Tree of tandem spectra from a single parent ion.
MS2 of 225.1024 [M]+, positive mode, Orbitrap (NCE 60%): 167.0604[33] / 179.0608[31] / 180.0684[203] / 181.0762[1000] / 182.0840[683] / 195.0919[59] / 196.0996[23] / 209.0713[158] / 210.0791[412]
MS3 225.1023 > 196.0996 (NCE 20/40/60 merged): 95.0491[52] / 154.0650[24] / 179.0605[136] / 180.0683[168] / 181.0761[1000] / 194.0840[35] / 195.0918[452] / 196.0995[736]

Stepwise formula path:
C14H13N2O+ -(CHO)-> C13H12N2+
1. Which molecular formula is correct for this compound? C14H13N2O+
2. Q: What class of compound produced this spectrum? Diazanaphthalenes / Benzodiazines
3. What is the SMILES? COc1cccc2c1nc1ccccc1[n+]2C
4. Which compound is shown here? 1-methoxy-5-methylphenazin-5-ium
